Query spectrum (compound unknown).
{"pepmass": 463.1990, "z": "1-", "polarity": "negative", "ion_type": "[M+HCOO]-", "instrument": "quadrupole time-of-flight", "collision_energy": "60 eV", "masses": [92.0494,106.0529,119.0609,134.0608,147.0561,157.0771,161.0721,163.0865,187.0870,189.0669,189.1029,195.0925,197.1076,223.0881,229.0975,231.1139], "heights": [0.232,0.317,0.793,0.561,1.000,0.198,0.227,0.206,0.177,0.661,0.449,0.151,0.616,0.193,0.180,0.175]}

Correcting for [M+HCOO]-, the parent compound comes out at 463.1990 - 44.9982 = 418.2008 Da.
10 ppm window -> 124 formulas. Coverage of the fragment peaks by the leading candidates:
C24H26N4O3 +0.7 ppm, 100%
C17H26N10OS -0.9 ppm, 100%
C22H28F2N4S +1.3 ppm, 100%
C21H27FN4O4 -2.0 ppm, 100%
C19H27ClN8O +2.8 ppm, 100%
Parsimony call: C24H26N4O3 (+0.7 ppm, RDBE 14) beats C17H26N10OS, which covers the fragments equally but needs more heteroatom kinds.
Assigned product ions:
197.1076 C13H13N2-, loss of C12H14N2O5
189.1029 C11H13N2O-, loss of C14H14N2O4
189.0669 C10H9N2O2-, loss of C15H18N2O3
163.0865 C9H11N2O-, loss of C16H16N2O4
161.0721 C9H9N2O-, loss of C16H18N2O4
147.0561 C8H7N2O-, loss of C17H20N2O4
134.0608 C8H8NO-, loss of C17H19N3O4
119.0609 C7H7N2-, loss of C18H20N2O5
92.0494 C6H6N-, loss of C19H21N3O5
Structural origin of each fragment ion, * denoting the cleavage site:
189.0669 *C(=O)NCc1cccc(NC(C)=O)c1
163.0865 *NCc1cccc(NC(C)=O)c1
161.0721 *NCc1cccc(NC(C)=O)c1
134.0608 *c1cccc(NC(C)=O)c1
Solution: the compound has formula C24H26N4O3 and SMILES CC(=O)Nc1cccc(CNC(=O)C2CCOC2c2ccnn2Cc2ccccc2)c1.
